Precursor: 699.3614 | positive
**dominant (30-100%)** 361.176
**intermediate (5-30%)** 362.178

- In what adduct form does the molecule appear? [2M+Na]+
- State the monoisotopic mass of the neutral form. 338.1855
- Give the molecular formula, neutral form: C18H22N6O
- formula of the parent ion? C36H44N12NaO2+
- Instrument: Bruker timsTOF Pro 2
- Collision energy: 40 eV
- CCS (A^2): 275.0
